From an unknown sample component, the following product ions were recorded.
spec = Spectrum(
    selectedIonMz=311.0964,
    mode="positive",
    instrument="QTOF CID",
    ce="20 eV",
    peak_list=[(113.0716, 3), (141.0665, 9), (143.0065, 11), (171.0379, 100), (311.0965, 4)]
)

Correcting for [M+H]+, the parent compound comes out at 311.0964 - 1.0073 = 310.0891 Da.
Mass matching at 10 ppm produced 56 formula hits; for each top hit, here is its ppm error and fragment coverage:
C10H13F3N4O4 +0.8 ppm, 100%
C11H17F2N2O4P -0.9 ppm, 100%
C12H17ClF2N2O3 -1.5 ppm, 100%
C15H16ClFN2O2 +2.2 ppm, 100%
C8H18N6O3S2 +3.0 ppm, 100%
Coverage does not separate C15H16ClFN2O2 from C10H13F3N4O4; the formula is C15H16ClFN2O2 (+2.2 ppm, RDBE 8).
Proposed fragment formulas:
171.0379 C9H9ClF+, loss of C6H8N2O2
141.0665 C6H9N2O2+, loss of C9H8ClF
Q: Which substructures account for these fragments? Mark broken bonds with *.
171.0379 *C(C)(C)c1cccc(Cl)c1F
141.0665 *C(=O)Nc1c(C)noc1C
Best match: CC(C)(C(=O)Nc1c(C)noc1C)c1cccc(Cl)c1F [C15H16ClFN2O2]
